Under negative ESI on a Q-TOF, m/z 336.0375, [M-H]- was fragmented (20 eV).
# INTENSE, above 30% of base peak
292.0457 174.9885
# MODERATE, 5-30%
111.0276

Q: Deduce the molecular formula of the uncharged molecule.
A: C15H15NO4S2
Q: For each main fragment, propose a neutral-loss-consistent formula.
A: 292.0457 C14H14NO2S2-; 174.9885 C6H7O2S2-; 111.0276 C6H7S-
Q: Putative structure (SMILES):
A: CCc1ccc(S(=O)(=O)N2CC(C(=O)O)c3ccccc32)s1
